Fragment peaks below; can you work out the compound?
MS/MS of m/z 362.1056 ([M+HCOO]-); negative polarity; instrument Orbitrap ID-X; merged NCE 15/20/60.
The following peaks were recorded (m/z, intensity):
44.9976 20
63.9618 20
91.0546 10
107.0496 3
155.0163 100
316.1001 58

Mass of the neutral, [M+HCOO]- basis: 362.1056 - 44.9982 = 317.1074 Da
26 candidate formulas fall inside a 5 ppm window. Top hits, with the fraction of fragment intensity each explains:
C12H20ClN5OS -1.0 ppm, 100%
C15H21F2NS2 -3.0 ppm, 100%
C17H19NO3S -3.7 ppm, 100%
C8H21FN5O3PS -4.0 ppm, 100%
C17H19NO3S and C15H21F2NS2 tie on the fragments. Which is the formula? C17H19NO3S (-3.7 ppm, RDBE 9).
The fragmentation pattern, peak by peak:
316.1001 C17H18NO3S-, loss of formic acid from the adduct (CH2O2)
155.0163 C7H7O2S-, loss of C11H13NO3
91.0546 C7H7-, loss of C11H13NO5S
63.9618 O2S-, loss of C18H20NO3
Annotated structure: N-phenyl-4-tosylbutanamide (C17H19NO3S), Cc1ccc(S(=O)(=O)CCCC(=O)Nc2ccccc2)cc1
